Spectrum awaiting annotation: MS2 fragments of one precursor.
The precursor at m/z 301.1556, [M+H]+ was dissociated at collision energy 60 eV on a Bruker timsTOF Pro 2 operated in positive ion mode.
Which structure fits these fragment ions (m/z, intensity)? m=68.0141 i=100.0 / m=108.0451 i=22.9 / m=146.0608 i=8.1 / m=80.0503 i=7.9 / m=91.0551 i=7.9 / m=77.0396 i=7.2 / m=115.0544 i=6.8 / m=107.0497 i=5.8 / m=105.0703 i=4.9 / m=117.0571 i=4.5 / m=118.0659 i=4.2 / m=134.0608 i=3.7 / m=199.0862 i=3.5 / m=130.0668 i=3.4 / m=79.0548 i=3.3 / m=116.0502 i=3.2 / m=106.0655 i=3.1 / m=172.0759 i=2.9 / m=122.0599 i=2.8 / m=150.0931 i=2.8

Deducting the [M+H]+ adduct from the precursor gives 301.1556 - 1.0073 = 300.1483 Da.
Mass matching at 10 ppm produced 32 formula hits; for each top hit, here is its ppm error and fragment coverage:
C17H20N2O3 +3.1 ppm, 100%
C11H21N6O2P +6.5 ppm, 100%
C10H17FN8O2 +8.2 ppm, 100%
Fragment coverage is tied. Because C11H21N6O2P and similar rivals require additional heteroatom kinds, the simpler C17H20N2O3 is chosen (+3.1 ppm; RDBE 9).
Top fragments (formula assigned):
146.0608 C9H8NO+, loss of C8H13NO2
115.0544 C9H7+, loss of C8H14N2O3
108.0451 C6H6NO+, loss of C11H15NO2
91.0551 C7H7+, loss of C10H14N2O3; benzyl/tropylium
80.0503 C5H6N+, loss of C12H15NO3
77.0396 C6H5+, loss of C11H16N2O3; phenyl
68.0141 C3H2NO+, loss of C14H19NO2
Substructure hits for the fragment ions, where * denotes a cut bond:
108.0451 *c1conc1C1CC1
68.0141 *c1conc1*
With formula C17H20N2O3, the structure that explains the spectrum is Cc1cc(O)c(C(C)C)cc1NC(=O)c1conc1C1CC1.
